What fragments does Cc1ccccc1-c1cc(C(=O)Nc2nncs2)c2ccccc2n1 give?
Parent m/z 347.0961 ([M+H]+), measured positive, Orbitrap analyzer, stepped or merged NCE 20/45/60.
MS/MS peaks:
115.0540  0.03
128.0492  0.05 (C9H6N+)
146.0598  0.03
217.0887  0.05 (C16H11N+)
218.0964  0.05 (C16H12N+)
219.1043  0.18 (C16H13N+)
220.1121  0.21 (C16H14N+)
233.1073  0.15 (C16H13N2+)
245.1074  0.04 (C17H13N2+)
251.0940  0.05
260.1182  0.30
261.1022  0.03 (C17H13N2O+)
277.0795  0.05
288.1134  0.05
319.1012  0.13 (C18H15N4S+)
347.0957  1.00 (C19H15N4OS+)
